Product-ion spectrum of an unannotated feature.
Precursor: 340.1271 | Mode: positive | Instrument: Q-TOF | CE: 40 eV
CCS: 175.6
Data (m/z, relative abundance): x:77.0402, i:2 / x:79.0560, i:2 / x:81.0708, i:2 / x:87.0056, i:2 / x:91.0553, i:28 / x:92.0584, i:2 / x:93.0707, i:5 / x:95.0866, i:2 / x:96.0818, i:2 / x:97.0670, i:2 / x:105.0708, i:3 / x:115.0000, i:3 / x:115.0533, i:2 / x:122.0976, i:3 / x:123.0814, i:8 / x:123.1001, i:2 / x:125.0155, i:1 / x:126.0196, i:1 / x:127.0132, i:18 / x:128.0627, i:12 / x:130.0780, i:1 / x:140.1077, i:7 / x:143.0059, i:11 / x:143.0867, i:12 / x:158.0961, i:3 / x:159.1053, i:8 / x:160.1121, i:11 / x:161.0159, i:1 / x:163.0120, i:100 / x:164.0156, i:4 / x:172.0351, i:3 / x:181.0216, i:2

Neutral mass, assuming [M+H]+: 340.1271 - 1.0073 = 339.1198 Da.
Taking C16H16F3N3O2 from the 65 candidates at 10 ppm (+1.1 ppm error, RDBE 9).
Going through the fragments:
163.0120 C5H2F3N2O+, loss of C11H15NO
160.1121 C11H14N+, loss of C5H3F3N2O2
Fragmentation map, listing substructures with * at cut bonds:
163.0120 *C(=O)c1cc(C(F)(F)F)n[nH]1
160.1121 *CC1(c2ccccc2)CCN(*)C1
The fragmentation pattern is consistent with O=C(c1cc(C(F)(F)F)n[nH]1)N1CCC(CO)(c2ccccc2)C1, formula C16H16F3N3O2.
